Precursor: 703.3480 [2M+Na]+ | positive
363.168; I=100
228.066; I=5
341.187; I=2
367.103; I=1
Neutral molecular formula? C20H24N2O3. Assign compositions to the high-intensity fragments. 363.168 C20H24N2NaO3+; 228.066 C13H10NO3+. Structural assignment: CCCC1CCN(C(=O)c2ccccc2N(C)C(=O)c2ccco2)C1. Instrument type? Bruker timsTOF Pro 2. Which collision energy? 20/40/60 eV combined. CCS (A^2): 268.5.
